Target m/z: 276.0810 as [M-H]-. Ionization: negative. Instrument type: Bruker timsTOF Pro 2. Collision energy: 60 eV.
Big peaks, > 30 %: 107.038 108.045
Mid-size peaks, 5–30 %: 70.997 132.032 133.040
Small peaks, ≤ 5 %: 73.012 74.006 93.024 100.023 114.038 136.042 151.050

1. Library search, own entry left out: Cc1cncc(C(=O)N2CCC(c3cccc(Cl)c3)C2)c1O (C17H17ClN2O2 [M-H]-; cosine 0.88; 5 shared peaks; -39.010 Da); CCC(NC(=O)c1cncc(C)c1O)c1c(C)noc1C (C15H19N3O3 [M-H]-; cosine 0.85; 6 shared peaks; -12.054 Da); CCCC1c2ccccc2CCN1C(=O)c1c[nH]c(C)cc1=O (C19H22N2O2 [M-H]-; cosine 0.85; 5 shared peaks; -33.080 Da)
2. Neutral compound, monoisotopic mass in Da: 277.0885
3. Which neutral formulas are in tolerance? C13H15N3O2S (-0.8 ppm), C8H18F2NO5P (-2.8 ppm), C12H20ClNO2S (-7.4 ppm), C9H11N9S (+8.9 ppm); 32 CHNOPSFCl formulas within 10 ppm
4. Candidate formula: C13H15N3O2S
5. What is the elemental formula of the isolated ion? C13H14N3O2S-
6. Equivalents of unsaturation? 8
7. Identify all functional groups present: amide; pyridine; thiazole
8. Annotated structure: Cc1nc(C)c(CNC(=O)c2cncc(C)c2O)s1
